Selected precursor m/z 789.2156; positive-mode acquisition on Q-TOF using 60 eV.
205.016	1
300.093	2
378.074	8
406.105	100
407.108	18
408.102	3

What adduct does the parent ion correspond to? [2M+Na]+
Q: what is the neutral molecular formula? C19H18ClN5O2
